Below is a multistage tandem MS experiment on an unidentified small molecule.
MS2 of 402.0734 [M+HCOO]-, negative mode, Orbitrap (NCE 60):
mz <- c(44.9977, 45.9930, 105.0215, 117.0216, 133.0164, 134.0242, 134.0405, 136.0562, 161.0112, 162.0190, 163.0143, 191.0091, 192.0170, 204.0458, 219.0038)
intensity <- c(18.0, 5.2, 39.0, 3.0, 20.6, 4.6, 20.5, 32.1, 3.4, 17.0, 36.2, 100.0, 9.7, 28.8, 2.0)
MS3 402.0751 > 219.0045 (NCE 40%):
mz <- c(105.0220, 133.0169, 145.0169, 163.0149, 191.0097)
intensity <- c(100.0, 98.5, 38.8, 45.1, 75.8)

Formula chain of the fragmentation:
C18H13FN3O7- -(C9H10FNO2)-> C9H3N2O5-
{"formula": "C17H12FN3O5", "smiles": "O=C(Cn1c(=O)oc2cc([N+](=O)[O-])ccc21)N1CCc2ccc(F)cc21"}
